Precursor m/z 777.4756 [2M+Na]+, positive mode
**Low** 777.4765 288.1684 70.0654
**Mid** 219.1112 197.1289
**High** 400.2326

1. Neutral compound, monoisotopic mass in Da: 377.2427
2. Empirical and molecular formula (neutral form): C19H31N5O3
3. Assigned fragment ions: 400.2326 C19H31N5NaO3+; 219.1112 C10H16N2NaO2+; 197.1289 C10H17N2O2+
4. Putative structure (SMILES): CC(NC(=O)N1CCCC1c1noc(C(C)C)n1)C(=O)N1CCCCC1C
5. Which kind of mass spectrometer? Bruker timsTOF Pro 2
6. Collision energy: stepped 20/40/60 eV
7. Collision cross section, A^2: 273.1
